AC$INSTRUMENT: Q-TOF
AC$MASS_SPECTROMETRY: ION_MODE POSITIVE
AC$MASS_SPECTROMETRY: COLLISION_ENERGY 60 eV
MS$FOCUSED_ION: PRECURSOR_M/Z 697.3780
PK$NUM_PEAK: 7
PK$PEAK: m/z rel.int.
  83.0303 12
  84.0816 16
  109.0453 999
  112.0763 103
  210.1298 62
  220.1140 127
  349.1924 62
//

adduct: [2M+H]+
formula: C19H25FN2O3
fragments: 349.1924 C19H26FN2O3+, 112.0763 C6H10NO+, 109.0453 C7H6F+
groups: amide; lactam; benzene ring; piperidine; aryl fluoride
smiles: CC1CC(=O)NC(C(=O)N2CCC(OCc3ccc(F)cc3)CC2)C1
